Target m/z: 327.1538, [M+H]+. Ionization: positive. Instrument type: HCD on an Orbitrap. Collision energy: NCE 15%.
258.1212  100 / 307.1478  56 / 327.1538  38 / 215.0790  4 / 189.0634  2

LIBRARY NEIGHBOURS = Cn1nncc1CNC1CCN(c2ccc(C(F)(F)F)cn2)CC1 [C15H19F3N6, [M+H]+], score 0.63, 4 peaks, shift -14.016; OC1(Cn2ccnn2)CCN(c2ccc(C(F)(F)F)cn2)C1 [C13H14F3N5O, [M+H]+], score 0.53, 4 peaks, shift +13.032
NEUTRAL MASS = 326.1467
CANDIDATE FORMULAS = C14H17F3N6 (-0.5 ppm), C9H23N6O5P (-0.7 ppm), C16H20F6 (-1.2 ppm), C11H18F4N6O (-4.0 ppm), C11H18N8O4 (+4.4 ppm); 19 CHNOPSFCl formulas within 5 ppm
FORMULA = C14H17F3N6
FRAGMENTS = 307.1478 C14H17F2N6+; 258.1212 C12H15F3N3+; 215.0790 C10H10F3N2+
SMILES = FC(F)(F)c1ccc(N2CCN(CCn3ccnn3)CC2)nc1
